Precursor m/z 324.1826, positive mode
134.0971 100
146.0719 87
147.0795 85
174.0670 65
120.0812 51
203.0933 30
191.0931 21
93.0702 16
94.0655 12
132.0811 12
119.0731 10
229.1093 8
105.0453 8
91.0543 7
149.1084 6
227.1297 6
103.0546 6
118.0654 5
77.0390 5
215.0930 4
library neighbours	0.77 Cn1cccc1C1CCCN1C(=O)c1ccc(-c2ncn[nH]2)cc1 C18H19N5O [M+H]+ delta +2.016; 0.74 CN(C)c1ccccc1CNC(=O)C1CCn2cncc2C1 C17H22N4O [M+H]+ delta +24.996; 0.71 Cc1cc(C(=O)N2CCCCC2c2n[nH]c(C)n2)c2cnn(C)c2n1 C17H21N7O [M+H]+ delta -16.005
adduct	[M+H]+
candidate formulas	C18H21N5O (+2.2 ppm), C16H26N3O2P (-2.9 ppm), C10H25N7O3S (+4.2 ppm), C13H27FN3O3P (-6.4 ppm); 22 CHNOPSFCl formulas within 10 ppm
formula	C18H21N5O
smiles	Cc1cc(C(=O)N2CCCC2c2cccn2C)c2cnn(C)c2n1
name	2-(1-{1,6-dimethyl-1H-pyrazolo[3,4-b]pyridine-4-carbonyl}pyrrolidin-2-yl)-1-methyl-1H-pyrrole
instrument	Bruker timsTOF Pro 2
collision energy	40 eV
ccs	173.1
